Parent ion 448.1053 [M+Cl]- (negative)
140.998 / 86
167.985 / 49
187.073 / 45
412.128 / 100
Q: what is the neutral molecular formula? C19H20ClN7O2. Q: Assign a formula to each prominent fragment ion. 412.128 C19H19ClN7O2-. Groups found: amide; methoxy; benzene ring; piperidine; pyrimidine; aryl chloride. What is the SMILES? COc1ccc(Cl)cc1NC(=O)C1CCCN(c2cc(-n3cncn3)ncn2)C1. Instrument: Orbitrap ID-X. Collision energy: merged NCE 15/20/60.
